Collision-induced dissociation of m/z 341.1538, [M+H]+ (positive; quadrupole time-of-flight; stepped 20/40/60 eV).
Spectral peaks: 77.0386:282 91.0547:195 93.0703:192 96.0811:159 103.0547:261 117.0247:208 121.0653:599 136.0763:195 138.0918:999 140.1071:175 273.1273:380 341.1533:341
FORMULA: C16H24N2O4S
SMILES: O=S(=O)(N1CCCC1c1ccco1)N1CCCOC2CCCC21
